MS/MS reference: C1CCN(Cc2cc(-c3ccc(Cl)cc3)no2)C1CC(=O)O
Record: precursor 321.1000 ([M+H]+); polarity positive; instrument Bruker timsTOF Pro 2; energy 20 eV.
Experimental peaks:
strong (>30%): 261.079 321.100
medium (5-30%): 142.087 233.085
weak (<5%): 192.022
